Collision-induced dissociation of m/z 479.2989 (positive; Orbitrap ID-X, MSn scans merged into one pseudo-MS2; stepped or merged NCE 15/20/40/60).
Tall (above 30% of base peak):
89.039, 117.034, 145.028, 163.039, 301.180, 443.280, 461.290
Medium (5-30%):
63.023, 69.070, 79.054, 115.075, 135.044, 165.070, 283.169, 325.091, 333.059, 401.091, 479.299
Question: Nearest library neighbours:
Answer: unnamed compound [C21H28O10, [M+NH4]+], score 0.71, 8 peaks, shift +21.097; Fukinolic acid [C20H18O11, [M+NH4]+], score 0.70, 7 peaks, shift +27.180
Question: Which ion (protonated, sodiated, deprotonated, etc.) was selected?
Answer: [M+H-H2O]+
Question: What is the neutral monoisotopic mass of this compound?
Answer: 496.3036
Question: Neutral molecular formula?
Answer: C27H44O8
Question: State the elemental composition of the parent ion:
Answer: C27H43O7+
Question: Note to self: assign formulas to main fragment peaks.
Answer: 461.290 C27H41O6+; 443.280 C27H39O5+; 301.180 C19H25O3+; 135.044 C8H7O2+; 117.034 C8H5O+; 89.039 C7H5+; 69.070 C5H9+; 63.023 C5H3+
Question: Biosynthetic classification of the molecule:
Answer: Terpenoids > Steroids
Question: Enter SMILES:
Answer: C(C)(O)(C(O)CCC(C)(O)CO)C1CCC2(O)C3=CC(=O)C4CC(O)C(O)CC4(C)C3CCC12C
Question: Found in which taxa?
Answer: Vitex glabrata, Chenopodium quinoa, Vitex pinnata, Vitex canescens
